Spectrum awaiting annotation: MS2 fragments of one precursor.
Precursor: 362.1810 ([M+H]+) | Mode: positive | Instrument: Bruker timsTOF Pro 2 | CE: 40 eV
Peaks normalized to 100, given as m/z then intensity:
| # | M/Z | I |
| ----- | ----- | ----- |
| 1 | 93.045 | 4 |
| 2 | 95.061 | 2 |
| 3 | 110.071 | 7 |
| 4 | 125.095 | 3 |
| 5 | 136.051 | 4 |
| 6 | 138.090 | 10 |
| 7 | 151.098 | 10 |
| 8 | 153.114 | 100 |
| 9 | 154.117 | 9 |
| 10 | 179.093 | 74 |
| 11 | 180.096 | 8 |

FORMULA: C15H22F3N5O2
SMILES: Cc1cc(NC(=O)NC(CC2CCCO2)C(F)(F)F)c(N(C)C)nn1
NAME: 1-[3-(dimethylamino)-6-methylpyridazin-4-yl]-3-[1,1,1-trifluoro-3-(oxolan-2-yl)propan-2-yl]urea
